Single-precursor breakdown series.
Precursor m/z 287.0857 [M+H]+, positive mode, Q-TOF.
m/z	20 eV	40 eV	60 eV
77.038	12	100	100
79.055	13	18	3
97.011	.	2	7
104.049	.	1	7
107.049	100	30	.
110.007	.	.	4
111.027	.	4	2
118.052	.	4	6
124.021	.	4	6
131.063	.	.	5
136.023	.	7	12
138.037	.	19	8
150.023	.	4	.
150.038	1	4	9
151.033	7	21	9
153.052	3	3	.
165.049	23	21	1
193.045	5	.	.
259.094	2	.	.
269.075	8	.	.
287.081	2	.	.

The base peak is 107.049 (C7H7O+) when the collision energy is low and 77.038 (C6H5+) when it is high.
FORMULA: C15H14N2O2S
SMILES: Cc1c(C)sc(NC(=O)COc2ccccc2)c1C#N
